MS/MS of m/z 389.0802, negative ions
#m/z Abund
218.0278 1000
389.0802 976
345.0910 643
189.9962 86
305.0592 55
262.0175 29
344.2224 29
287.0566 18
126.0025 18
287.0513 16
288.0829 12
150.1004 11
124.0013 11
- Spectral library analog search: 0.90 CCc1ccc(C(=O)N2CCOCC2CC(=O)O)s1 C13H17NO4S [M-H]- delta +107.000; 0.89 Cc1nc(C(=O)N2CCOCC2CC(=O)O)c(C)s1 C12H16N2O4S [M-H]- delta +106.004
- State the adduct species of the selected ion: [M-H]-
- Which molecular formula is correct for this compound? C18H18N2O6S
- Proposed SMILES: c12cc(-c3nc(C(=O)N4CCOCC4CC(=O)O)cs3)ccc1OCCO2
- Library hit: 2-{4-[2-(2,3-dihydro-1,4-benzodioxin-6-yl)-1,3-thiazole-4-carbonyl]morpholin-3-yl}acetic acid
- Which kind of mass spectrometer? Bruker timsTOF Pro 2
- Collision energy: 20/40/60 eV combined
- Collision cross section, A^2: 198.9
